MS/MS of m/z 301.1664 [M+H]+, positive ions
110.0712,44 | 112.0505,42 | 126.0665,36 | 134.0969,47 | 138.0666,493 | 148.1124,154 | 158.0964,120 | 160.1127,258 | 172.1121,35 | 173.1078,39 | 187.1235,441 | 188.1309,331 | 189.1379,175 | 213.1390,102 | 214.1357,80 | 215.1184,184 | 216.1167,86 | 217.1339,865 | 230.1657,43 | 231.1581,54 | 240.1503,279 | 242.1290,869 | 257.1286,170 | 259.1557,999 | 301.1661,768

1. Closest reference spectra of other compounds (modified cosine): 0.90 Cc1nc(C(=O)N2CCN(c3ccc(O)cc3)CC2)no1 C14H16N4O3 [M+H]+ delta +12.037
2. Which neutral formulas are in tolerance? C16H20N4O2 (+1.7 ppm), C13H21FN4O3 (-2.1 ppm), C13H24ClF3N2 (+3.7 ppm), C15H25ClN2O2 (-4.4 ppm), C13H26F2O3S (+6.8 ppm); 26 CHNOPSFCl formulas within 10 ppm
3. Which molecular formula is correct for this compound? C16H20N4O2
4. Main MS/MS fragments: 259.1557 C14H19N4O+; 217.1339 C13H17N2O+; 188.1309 C12H16N2+; 187.1235 C12H15N2+; 138.0666 C6H8N3O+
5. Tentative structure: Cc1ccc(C)c(N2CCN(C(=O)c3noc(C)n3)CC2)c1
6. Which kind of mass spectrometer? Bruker timsTOF Pro 2
7. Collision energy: 20 eV
8. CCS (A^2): 175.8
